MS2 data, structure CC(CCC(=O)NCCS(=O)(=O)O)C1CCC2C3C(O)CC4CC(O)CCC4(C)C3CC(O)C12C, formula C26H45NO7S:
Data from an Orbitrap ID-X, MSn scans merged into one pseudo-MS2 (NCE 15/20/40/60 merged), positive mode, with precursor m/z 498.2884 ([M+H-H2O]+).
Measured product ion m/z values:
mz_values = { 95.0854, 105.0696, 107.0856, 117.0181, 119.0855, 126.0218, 157.1012, 183.1169, 185.1333, 209.1326, 337.2528, 462.2693 };
intensity_values = { 22, 27, 26, 19, 18, 100, 26, 17, 17, 22, 32, 40 };
ion = ["C7H11+", "C8H9+", "C8H11+", "", "C9H11+", "C2H8NO3S+", "C12H13+", "C14H15+", "C14H17+", "", "C24H33O+", "C26H40NO4S+"]
